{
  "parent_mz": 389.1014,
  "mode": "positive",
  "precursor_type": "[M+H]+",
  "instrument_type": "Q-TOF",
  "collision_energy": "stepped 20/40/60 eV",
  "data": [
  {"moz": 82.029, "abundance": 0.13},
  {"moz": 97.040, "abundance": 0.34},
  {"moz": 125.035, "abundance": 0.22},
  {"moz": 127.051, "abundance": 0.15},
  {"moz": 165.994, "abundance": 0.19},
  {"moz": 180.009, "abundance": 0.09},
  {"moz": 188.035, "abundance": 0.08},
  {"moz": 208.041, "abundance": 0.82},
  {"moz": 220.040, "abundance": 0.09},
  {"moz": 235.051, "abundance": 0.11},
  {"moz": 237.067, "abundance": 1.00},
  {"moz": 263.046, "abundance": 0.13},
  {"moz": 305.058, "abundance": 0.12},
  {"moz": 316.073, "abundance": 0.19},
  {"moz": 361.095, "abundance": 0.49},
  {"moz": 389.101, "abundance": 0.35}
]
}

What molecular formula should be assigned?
C14H15F3N6O2S
Connectivity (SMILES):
NC(=O)Cn1cc(C(=O)N2CCCC(c3nc(C(F)(F)F)cs3)C2)nn1
Name:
2-(4-{3-[4-(trifluoromethyl)-1,3-thiazol-2-yl]piperidine-1-carbonyl}-1H-1,2,3-triazol-1-yl)acetamide
